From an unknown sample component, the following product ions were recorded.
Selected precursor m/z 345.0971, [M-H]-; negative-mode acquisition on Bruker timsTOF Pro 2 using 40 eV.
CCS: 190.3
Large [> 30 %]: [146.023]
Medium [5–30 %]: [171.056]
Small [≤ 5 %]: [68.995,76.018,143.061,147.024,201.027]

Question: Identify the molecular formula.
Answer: C17H13F3N4O
Question: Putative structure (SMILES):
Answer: Cc1c(NC(=O)c2ccc(C(F)(F)F)nc2)cnn1-c1ccccc1
